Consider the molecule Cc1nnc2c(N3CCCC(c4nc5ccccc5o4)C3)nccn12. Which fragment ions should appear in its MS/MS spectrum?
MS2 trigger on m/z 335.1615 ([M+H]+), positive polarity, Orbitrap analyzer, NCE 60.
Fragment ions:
short (below 5%): 109.0508, 132.0443, 146.0599, 158.0599, 162.0774, 168.0809, 170.0601, 172.0757, 184.0757
medium (5-30%): 135.0664, 150.0774, 158.0964, 160.0756, 171.0679, 216.1245
tall (above 30% of base peak): 186.0913
